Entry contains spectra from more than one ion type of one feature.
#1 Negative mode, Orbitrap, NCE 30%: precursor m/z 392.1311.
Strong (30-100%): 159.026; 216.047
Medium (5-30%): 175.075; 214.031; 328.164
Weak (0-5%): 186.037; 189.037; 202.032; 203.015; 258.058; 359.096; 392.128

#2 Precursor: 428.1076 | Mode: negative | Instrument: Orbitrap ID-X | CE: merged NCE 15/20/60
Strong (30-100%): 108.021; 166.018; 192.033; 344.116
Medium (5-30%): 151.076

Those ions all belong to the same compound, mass 393.1384 from 392.1311 as [M-H]-, 393.1382 from 428.1076 as [M+Cl]-.
- Formula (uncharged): C23H23NO3S
- Fragment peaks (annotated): from the [M+Cl]- precursor, 151.076 C9H11O2-
- Putative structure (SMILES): COc1ccc2c(c1)CCCC2(O)CNC(=O)c1ccc(-c2ccsc2)cc1
